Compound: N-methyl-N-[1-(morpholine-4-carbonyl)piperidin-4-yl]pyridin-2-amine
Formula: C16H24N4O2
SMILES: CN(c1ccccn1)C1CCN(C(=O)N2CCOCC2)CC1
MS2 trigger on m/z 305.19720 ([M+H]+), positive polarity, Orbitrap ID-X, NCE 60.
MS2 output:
{"mzs": [42.03372, 67.05393, 70.02844, 107.06004, 109.07576, 110.05973, 114.05465, 121.07570, 147.09148, 218.12891], "intensities": [50, 569, 667, 31, 196, 305, 1000, 21, 173, 95]}
